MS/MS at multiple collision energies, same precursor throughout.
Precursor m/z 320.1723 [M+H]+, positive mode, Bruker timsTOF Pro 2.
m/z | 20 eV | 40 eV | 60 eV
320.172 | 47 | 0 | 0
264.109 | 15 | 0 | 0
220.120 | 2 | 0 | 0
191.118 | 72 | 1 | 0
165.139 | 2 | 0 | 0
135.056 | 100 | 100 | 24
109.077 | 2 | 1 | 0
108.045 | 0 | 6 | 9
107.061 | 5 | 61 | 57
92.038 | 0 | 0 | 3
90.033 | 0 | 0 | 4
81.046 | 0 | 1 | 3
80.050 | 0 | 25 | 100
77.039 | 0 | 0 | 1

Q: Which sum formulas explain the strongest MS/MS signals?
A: 264.109 C11H14N5O3+, 191.118 C11H15N2O+, 135.056 C7H7N2O+, 107.061 C6H7N2+
Q: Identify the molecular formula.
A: C15H21N5O3
Q: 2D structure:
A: CCC(C)n1ncc(C(=O)N(C)Cc2noc(O)n2)c1C1CC1
